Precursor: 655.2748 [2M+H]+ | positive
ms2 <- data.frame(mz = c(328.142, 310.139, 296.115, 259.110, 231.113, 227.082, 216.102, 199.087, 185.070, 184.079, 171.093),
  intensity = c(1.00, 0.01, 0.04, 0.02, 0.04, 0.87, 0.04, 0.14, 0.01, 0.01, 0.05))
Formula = C16H17N5O3
Smiles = COC(=O)c1c(NC(=O)C(C)n2cncn2)c2ccccc2n1C
Instrument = Bruker timsTOF Pro 2
Collision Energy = 20/40/60 eV combined
Ccs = 245.4
